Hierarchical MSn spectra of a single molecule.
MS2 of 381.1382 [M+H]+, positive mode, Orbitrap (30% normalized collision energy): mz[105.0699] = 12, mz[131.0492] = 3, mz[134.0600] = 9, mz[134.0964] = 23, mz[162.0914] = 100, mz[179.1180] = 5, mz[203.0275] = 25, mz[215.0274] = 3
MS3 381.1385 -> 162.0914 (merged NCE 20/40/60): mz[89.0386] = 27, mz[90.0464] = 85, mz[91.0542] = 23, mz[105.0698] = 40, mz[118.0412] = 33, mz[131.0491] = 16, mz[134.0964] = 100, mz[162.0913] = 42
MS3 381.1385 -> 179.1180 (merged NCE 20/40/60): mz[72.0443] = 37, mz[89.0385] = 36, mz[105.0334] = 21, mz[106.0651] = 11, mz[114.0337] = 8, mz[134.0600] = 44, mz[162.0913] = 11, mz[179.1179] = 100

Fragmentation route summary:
C20H21N4O2S+ -(C10H9N3OS)-> C10H12NO+
C20H21N4O2S+ -(C10H6N2OS)-> C10H15N2O+
Molecular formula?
C20H20N4O2S
Exam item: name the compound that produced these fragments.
N-{[4-(dimethylcarbamoyl)phenyl]methyl}-5-(phenylamino)-1,3-thiazole-4-carboxamide
Compound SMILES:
CN(C)C(=O)c1ccc(CNC(=O)c2ncsc2Nc2ccccc2)cc1
